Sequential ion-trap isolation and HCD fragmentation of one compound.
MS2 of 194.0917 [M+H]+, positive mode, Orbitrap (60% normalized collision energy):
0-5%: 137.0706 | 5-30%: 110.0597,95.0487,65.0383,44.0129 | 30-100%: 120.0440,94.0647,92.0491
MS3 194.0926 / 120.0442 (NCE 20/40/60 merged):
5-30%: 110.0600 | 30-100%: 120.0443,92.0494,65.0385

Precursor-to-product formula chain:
C9H12N3O2+, minus C2H6N2O gives C7H6NO+
Candidate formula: C9H11N3O2
In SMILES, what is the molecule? NCC(=O)Nc1ccc(C(N)=O)cc1
Compound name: 4-(2-aminoacetamido)benzamide
